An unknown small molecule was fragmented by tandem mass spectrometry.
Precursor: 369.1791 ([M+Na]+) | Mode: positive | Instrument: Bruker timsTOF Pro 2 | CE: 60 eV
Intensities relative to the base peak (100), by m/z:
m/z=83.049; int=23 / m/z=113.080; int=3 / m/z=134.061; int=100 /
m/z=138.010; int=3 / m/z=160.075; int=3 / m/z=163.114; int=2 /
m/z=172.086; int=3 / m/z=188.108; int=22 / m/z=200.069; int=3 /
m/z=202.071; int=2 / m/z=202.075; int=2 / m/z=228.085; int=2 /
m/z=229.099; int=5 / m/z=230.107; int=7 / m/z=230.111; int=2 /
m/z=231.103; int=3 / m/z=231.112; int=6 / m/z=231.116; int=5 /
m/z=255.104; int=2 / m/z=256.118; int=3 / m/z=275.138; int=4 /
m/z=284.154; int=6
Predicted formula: C19H26N2O4
SMILES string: CNC(=O)C1(COC)CCCN1C(=O)c1ccc(OC2CCC2)cc1
